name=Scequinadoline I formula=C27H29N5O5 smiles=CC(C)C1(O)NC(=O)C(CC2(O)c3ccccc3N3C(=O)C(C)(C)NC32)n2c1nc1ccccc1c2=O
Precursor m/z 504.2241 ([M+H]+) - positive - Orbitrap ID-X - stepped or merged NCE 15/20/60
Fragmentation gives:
	mz[144.0809] = 10 <C10H10N+>
	mz[168.0810] = 13 <C12H10N+>
	mz[185.1076] = 99 <C12H13N2+>
	mz[213.1026] = 100 <C13H13N2O+>
	mz[256.1083] = 20 <C14H14N3O2+>
	mz[268.1085] = 3 <C15H14N3O2+>
	mz[468.2033] = 18 <C27H26N5O3+>
	mz[486.2139] = 11 <C27H28N5O4+>
